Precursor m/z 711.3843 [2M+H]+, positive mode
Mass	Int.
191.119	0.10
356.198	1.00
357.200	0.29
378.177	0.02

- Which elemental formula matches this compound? C20H25N3O3
- Assign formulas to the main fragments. 356.198 C20H26N3O3+; 191.119 C11H15N2O+
- SMILES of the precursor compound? Cn1cc(C(=O)Nc2ccc(CCC(=O)O)cc2)c(C2CCCCC2)n1
- Instrument: Bruker timsTOF Pro 2
- Which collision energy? 20/40/60 eV combined
- CCS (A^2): 268.1
